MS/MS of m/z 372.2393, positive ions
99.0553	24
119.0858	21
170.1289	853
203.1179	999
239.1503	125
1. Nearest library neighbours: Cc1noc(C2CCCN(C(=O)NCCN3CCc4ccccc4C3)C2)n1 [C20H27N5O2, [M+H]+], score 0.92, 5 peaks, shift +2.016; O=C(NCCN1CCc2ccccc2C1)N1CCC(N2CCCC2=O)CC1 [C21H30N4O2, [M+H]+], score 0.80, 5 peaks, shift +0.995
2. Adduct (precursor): [M+H]+
3. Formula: C20H29N5O2
4. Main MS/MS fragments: 239.1503 C11H19N4O2+, 203.1179 C12H15N2O+, 170.1289 C8H16N3O+
5. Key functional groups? tertiary amine, urea, benzene ring, piperidine
6. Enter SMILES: O=C(NCCN1CCc2ccccc2C1)N1CCC(N2CCNC2=O)CC1
7. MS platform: Orbitrap ID-X
8. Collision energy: 30% (normalized)
